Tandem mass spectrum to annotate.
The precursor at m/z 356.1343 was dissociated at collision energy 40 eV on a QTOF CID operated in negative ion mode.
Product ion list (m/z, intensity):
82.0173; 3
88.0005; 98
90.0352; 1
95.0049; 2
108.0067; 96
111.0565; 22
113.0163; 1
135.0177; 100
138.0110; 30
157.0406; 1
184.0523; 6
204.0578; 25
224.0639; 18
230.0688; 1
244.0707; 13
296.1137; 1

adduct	[M-H]-
neutral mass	357.1413
fragments	244.0707 C10H9F3N3O-; 224.0639 C10H8F2N3O-; 204.0578 C10H7FN3O-; 138.0110 C5HFN3O-; 135.0177 C4H2F3N2-; 111.0565 C5H7N2O-
formula	C15H18F3N5O2
rdbe	8
groups	amide; pyrazole; trifluoromethyl
name	N-[(1S,2R)-2-[(1-ethyl-1H-pyrazol-4-yl)oxy]cyclopentyl]-4-(trifluoromethyl)-1H-pyrazole-5-carboxamide
smiles	CCn1cc(OC2CCCC2NC(=O)c2[nH]ncc2C(F)(F)F)cn1
